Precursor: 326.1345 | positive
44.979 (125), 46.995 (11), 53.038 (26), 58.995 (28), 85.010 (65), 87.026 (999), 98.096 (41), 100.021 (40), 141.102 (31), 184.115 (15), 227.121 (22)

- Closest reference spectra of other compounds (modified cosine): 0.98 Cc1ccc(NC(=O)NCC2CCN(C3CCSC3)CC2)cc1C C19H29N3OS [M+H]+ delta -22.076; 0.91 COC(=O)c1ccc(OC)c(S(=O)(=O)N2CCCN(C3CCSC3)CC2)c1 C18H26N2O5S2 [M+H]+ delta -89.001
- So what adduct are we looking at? [M+H]+
- Which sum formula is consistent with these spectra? C15H23N3OS2
- Elucidated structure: O=C(NCC1CCN(C2CCSC2)CC1)Nc1cccs1
- Instrument: Orbitrap ID-X
- Energy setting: NCE 60
